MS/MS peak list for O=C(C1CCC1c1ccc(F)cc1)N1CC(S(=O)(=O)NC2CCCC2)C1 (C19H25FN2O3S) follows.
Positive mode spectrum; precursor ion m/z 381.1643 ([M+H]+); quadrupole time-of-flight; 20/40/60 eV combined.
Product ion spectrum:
mz_array = [381.164, 259.112, 205.101, 191.049, 137.038, 126.128, 124.112, 98.097];
intensity_array = [0.13, 1.00, 0.09, 0.16, 0.13, 0.03, 0.14, 0.04];
annotation = ["C19H26FN2O3S+", "", "", "C6H11N2O3S+", "C3H9N2O2S+", "", "", "C6H12N+"]
CCS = 190.8
